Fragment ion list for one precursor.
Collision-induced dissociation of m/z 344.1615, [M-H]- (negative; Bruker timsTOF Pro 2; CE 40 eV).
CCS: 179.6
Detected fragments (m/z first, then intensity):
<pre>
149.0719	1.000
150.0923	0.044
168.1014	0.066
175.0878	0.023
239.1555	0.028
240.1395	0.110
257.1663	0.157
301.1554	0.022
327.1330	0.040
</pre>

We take [M-H]-, so the intact neutral weighs 344.1615 + 1.0073 = 345.1688 Da.
48 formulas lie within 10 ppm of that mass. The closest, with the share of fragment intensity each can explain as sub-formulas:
C18H23N3O4 -0.2 ppm, 100%
C12H24N7O3P +2.8 ppm, 100%
C15H24FN3O5 -3.5 ppm, 100%
C11H20FN9O3 +4.2 ppm, 100%
Fragment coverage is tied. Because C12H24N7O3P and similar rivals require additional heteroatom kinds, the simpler C18H23N3O4 is chosen (-0.2 ppm; RDBE 9).
The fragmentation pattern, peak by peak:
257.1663 C16H21N2O-, loss of C2HNO3
240.1395 C16H18NO-, loss of C2H4N2O3
168.1014 C9H14NO2-, loss of C9H8N2O2
150.0923 C9H12NO-, loss of C9H10N2O3
149.0719 C8H9N2O-, loss of C10H13NO3
Spectrum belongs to 1-{4-[(carbamoylamino)methyl]benzoyl}-octahydro-1H-indole-2-carboxylic acid (C18H23N3O4); structure given as NC(=O)NCc1ccc(C(=O)N2C(C(=O)O)CC3CCCCC32)cc1.
